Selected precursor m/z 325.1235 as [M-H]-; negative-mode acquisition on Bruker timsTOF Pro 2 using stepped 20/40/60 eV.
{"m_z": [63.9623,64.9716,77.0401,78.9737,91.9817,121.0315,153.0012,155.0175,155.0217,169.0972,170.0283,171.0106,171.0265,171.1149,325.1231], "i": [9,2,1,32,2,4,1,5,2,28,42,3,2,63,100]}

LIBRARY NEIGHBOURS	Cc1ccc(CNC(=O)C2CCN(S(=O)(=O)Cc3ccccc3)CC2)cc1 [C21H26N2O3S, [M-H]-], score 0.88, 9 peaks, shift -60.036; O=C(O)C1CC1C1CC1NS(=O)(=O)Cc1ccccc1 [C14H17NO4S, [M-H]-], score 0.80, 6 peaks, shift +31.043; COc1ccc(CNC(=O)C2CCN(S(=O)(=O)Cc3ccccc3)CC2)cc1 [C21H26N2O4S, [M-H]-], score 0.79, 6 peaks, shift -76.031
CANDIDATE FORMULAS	C14H20FN4O2P (0.0 ppm), C15H22N2O4S (+2.3 ppm), C12H20F2N2O6 (+5.6 ppm); 53 CHNOPSFCl formulas within 10 ppm
FORMULA	C15H22N2O4S
SMILES	O=C(NCCO)C1CCN(S(=O)(=O)Cc2ccccc2)CC1
